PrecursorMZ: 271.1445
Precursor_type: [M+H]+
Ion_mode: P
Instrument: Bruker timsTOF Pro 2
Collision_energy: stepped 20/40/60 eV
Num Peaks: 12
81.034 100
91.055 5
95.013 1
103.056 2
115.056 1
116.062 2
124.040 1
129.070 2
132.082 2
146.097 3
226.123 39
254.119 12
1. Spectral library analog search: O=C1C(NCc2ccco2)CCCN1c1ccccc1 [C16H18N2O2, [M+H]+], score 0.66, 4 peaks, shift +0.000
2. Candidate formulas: C16H18N2O2 (+1.5 ppm), C13H19FN2O3 (-2.8 ppm), C10H20F2N2O4 (-7.0 ppm); 20 CHNOPSFCl formulas within 10 ppm
3. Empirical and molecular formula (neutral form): C16H18N2O2
4. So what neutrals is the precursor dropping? H3N (ammonia) to 254.119; CH3NO (formamide (or NH3 + CO)) to 226.123
5. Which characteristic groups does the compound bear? amide; primary amine; benzene ring; furan
6. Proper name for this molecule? 1-[5-(1-methyl-1,2,3,4-tetrahydroisoquinoline-2-carbonyl)furan-2-yl]methanamine
7. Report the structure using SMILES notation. CC1c2ccccc2CCN1C(=O)c1ccc(CN)o1
